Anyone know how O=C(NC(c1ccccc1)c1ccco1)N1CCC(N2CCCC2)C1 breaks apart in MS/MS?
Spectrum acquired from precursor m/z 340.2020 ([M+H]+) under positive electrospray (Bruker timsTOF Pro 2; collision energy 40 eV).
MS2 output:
127.0546	3	C10H7+
128.0624	12	C10H8+
129.0699	13	C10H9+
139.0877	2	C7H11N2O+
157.0655	100	C11H9O+
167.1186	2	C9H15N2O+
Ion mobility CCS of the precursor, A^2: 262.4
